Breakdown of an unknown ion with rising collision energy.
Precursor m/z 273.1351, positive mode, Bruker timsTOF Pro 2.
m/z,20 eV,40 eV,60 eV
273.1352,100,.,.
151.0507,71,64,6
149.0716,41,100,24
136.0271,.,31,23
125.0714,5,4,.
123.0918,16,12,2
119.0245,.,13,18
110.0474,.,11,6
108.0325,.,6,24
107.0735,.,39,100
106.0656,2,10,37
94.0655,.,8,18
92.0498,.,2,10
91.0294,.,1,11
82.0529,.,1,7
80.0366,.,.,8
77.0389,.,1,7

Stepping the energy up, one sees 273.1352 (C14H17N4O2+) lose its lead to 107.0735 (C7H9N+).
adduct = [M+H]+
fragments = 151.0507 C7H7N2O2+, 149.0716 C8H9N2O+, 136.0271 C6H4N2O2+, 123.0918 C7H11N2+, 119.0245 C6H3N2O+, 110.0474 C5H6N2O+, 108.0325 C5H4N2O+, 107.0735 C7H9N+
formula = C14H16N4O2
smiles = COc1ccc(NC(=O)NCc2ccc(C)nc2)cn1
